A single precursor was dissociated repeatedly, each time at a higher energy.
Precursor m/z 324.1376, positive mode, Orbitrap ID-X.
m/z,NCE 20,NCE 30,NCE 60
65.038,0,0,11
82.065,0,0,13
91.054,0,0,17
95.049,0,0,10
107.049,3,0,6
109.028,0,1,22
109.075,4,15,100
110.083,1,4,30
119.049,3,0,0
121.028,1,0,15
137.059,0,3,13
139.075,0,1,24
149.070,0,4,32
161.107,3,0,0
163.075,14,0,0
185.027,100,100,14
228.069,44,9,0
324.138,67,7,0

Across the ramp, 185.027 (C8H9O3S+) is the base peak at the low end and 109.075 (C6H9N2+) at the high end.
Q: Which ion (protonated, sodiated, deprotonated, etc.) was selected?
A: [M+H]+
Q: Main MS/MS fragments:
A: 228.069 C10H14NO3S+, 185.027 C8H9O3S+, 110.083 C6H10N2+, 109.075 C6H9N2+, 91.054 C7H7+, 65.038 C5H5+
Q: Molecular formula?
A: C15H21N3O3S
Q: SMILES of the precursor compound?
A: CCOc1ccc(S(=O)(=O)N(C)Cc2cnn(C)c2C)cc1
